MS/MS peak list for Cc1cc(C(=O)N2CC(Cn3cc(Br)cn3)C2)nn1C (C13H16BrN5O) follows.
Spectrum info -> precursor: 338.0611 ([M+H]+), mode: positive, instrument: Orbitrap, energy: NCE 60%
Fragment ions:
119.0603;0.04
122.0712;0.06
123.0551;1.00
141.0657;0.55
146.9551;0.06
158.9551;0.17
198.9864;0.04
216.9971;0.19
